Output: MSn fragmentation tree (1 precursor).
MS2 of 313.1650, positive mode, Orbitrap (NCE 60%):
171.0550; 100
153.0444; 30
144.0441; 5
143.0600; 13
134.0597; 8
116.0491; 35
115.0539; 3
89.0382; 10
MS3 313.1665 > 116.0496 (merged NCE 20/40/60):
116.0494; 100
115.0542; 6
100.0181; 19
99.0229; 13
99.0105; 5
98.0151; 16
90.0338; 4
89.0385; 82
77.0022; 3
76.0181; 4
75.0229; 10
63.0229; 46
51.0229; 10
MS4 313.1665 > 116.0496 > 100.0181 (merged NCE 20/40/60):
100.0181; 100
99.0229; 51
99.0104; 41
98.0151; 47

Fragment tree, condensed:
C17H21N4O2+ -(C9H15N3O2)-> C8H6N+ -(CH4)-> C7H2N+
Ionized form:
[M+H]+
What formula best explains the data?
C17H20N4O2
Inferred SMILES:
CC(=O)N1CCC(NC(=O)c2ccccc2-c2cn[nH]c2)CC1
